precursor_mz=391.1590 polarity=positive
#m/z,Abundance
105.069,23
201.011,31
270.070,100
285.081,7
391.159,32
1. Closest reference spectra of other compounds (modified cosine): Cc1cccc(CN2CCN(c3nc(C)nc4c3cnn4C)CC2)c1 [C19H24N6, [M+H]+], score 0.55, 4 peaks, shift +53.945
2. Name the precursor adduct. [M+H]+
3. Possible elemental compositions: C16H27ClF4N2S (-0.6 ppm), C22H22N4OS (+0.7 ppm), C11H25ClF2N8OS (-2.9 ppm), C14H26F3N2O5P (-3.6 ppm), C15H26ClF3N2O4 (-4.1 ppm); 61 CHNOPSFCl formulas within 5 ppm
4. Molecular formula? C22H22N4OS
5. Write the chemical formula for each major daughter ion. 285.081 C14H13N4OS+, 270.070 C14H12N3OS+, 201.011 C10H5N2OS+, 105.069 C8H9+
6. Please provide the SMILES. CCCc1[nH]n(-c2nc3ccccc3s2)c(=O)c1C=NCCc1ccccc1
7. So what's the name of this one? 2-(1,3-benzothiazol-2-yl)-4-{[(2-phenylethyl)imino]methyl}-5-propyl-1,2-dihydro-3H-pyrazol-3-one
8. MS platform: Orbitrap ID-X
9. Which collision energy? NCE 45
